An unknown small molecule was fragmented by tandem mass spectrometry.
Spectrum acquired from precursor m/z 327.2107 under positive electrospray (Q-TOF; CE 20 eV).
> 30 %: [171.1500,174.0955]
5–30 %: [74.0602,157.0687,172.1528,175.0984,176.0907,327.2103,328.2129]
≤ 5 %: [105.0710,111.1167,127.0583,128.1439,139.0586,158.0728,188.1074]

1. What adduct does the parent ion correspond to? [M+H]+
2. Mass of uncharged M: 326.2028
3. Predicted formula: C17H30N2O2S
4. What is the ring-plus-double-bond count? 4
5. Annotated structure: C1CC(NC(=O)NC2CCCCCCC2)CC2(CCSC2)O1
